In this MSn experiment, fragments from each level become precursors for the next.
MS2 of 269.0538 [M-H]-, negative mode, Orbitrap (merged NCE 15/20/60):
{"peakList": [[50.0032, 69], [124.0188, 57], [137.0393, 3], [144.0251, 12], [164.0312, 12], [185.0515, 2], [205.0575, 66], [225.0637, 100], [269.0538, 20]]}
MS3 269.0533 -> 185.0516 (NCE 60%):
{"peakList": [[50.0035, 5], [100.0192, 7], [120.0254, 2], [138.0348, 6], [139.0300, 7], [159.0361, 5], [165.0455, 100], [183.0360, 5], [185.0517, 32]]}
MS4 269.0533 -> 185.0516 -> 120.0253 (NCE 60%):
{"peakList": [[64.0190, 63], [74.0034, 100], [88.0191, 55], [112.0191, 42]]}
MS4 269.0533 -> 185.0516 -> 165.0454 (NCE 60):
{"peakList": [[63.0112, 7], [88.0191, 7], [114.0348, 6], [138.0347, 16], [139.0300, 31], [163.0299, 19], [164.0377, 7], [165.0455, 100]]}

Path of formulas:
C12H8F3N2O2- -(CH2F2O2)-> C11H6FN2- -(FH)-> C11H5N2-
1. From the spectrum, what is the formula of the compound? C12H9F3N2O2
2. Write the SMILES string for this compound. Cc1nn(-c2cccc(F)c2)c(C(F)F)c1C(=O)O
